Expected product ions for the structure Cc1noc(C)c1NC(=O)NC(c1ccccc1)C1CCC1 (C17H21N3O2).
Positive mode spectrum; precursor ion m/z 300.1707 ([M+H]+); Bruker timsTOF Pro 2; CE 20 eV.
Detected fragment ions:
67.054 = 81 "C5H7+"
72.045 = 128
86.060 = 22
91.054 = 762 "C7H7+"
96.045 = 33 "C5H6NO+"
113.071 = 66 "C5H9N2O+"
145.102 = 1000 "C11H13+"
156.077 = 226 "C6H10N3O2+"
300.170 = 71 "C17H22N3O2+"
